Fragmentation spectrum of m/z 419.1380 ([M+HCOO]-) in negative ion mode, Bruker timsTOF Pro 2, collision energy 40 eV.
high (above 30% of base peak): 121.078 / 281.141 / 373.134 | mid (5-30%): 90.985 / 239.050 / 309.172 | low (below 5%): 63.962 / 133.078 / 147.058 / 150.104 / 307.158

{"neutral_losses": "CH2O2 (formic acid from the adduct) to 373.134", "formula": "C18H22N4O3S", "smiles": "O=C(c1ccc(N2CCCS2(=O)=O)cc1)N1CCC(c2ncc[nH]2)CC1", "name": "2-{4-[4-(1H-imidazol-2-yl)piperidine-1-carbonyl]phenyl}-1lambda6,2-thiazolidine-1,1-dione"}
